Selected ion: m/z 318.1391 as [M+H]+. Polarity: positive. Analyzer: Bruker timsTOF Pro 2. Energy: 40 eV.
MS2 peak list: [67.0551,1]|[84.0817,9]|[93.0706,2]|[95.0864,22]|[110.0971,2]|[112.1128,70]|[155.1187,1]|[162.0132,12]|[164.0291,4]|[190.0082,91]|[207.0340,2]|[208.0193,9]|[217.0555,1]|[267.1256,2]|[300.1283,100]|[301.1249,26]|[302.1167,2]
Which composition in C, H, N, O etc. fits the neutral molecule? C15H19N5OS. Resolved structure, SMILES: CC(N)C1CCCCN1C(=O)c1csc(-c2ncccn2)n1.
